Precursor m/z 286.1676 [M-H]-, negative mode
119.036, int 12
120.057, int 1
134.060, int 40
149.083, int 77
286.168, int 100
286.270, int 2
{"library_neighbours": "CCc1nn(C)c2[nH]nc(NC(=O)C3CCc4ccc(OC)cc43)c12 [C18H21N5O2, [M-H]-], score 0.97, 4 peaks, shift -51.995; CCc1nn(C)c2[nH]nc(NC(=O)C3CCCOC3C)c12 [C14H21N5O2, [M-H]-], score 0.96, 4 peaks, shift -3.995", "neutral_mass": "287.1746", "candidate_formulas": "C7H23ClFN9 (-0.1 ppm), C15H21N5O (+0.9 ppm), C12H22FN5O2 (-3.1 ppm), C10H21F4N5 (+5.5 ppm), C9H23F2N5O3 (-7.0 ppm); 9 CHNOPSFCl formulas within 10 ppm", "formula": "C15H21N5O", "precursor_ion": "C15H20N5O-", "rdbe": "8", "groups": "amide; pyrazole", "smiles": "CCc1nn(C)c2[nH]nc(NC(=O)C3CC4CCC3C4)c12", "instrument": "Bruker timsTOF Pro 2", "collision_energy": "20/40/60 eV combined", "ccs": "176.6"}
